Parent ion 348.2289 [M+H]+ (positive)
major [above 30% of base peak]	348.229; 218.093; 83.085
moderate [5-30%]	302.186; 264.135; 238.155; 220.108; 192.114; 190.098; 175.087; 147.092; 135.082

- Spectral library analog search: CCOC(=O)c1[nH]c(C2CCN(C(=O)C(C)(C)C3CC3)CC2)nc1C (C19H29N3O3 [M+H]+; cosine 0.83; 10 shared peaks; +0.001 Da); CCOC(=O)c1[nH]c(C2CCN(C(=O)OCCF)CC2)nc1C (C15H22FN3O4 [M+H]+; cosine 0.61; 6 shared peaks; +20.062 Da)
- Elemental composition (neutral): C19H29N3O3
- Product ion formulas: 302.186 C17H24N3O2+; 264.135 C13H18N3O3+; 220.108 C11H14N3O2+; 218.093 C11H12N3O2+; 192.114 C10H14N3O+; 175.087 C10H11N2O+; 135.082 C9H11O+; 83.085 C6H11+
- Which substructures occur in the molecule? ester; amide; piperidine; imidazole
- Write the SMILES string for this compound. C=C(C)C(C)(C)C(=O)N1CCC(c2nc(C)c(C(=O)OCC)[nH]2)CC1
- Which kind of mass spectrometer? Bruker timsTOF Pro 2
- Collision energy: stepped 20/40/60 eV
- CCS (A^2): 185.9
